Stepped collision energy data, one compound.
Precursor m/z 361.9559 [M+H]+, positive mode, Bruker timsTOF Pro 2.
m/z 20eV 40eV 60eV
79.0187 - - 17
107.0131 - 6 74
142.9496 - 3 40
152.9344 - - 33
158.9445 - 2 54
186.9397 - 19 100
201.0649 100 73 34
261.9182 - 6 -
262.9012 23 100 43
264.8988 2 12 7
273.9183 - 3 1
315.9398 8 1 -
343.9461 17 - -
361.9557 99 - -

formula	C9H8BrN5O4S
smiles	Cn1nnc(NS(=O)(=O)c2ccc(Br)c(C(=O)O)c2)n1
name	2-bromo-5-[(2-methyl-2H-1,2,3,4-tetrazol-5-yl)sulfamoyl]benzoic acid
